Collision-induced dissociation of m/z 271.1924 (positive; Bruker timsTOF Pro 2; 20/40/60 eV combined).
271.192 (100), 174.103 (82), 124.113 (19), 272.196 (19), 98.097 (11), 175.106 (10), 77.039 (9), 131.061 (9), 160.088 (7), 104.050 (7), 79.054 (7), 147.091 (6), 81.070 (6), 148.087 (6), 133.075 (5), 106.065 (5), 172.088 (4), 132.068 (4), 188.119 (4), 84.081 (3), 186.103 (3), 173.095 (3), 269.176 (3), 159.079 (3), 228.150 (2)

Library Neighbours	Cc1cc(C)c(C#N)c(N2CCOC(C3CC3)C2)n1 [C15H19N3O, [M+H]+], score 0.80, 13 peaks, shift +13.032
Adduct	[M+H]+
Formula	C16H22N4
Fragments	174.103 C10H12N3+, 160.088 C9H10N3+, 131.061 C8H7N2+, 124.113 C8H14N+, 104.050 C7H6N+, 98.097 C6H12N+, 79.054 C6H7+, 77.039 C6H5+
Groups	tertiary amine; nitrile; pyridine; piperidine; piperazine
Smiles	Cc1cc(C)c(C#N)c(N2CCN3CCCCC3C2)n1
